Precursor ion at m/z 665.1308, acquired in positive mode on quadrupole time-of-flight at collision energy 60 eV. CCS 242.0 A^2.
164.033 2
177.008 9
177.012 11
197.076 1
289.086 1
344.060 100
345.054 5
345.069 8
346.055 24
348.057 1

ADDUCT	[2M+Na]+
NEUTRAL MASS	321.0703
FORMULA	C15H16ClN3OS
PRECURSOR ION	C30H32Cl2N6NaO2S2+
FRAGMENTS	177.012 C8H5N2OS+
GROUPS	urea; benzene ring; thiazole; aryl chloride
SMILES	O=C(NCCc1nccs1)N1CCc2c(Cl)cccc2C1
